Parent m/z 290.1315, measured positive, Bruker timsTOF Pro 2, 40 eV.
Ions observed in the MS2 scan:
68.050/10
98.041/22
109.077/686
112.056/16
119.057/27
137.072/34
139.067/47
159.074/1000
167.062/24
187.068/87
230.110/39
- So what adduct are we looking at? [M+H]+
- Which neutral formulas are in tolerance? C13H21FNO3P (-0.3 ppm), C12H17F2N3O3 (+1.5 ppm), C10H19F4N3S (+2.2 ppm), C10H14F3N7 (-7.1 ppm), C14H24ClNOS (-8.6 ppm); 26 CHNOPSFCl formulas within 10 ppm
- MolecularFormula: C12H17F2N3O3
- Assign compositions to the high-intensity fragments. 230.110 C10H14F2N3O+, 187.068 C8H9F2N2O+, 159.074 C7H9F2N2+
- double_bond_equivalents: 5
- Structural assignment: COC(=O)C(C)NC(=O)Cc1c(C)nn(C(F)F)c1C
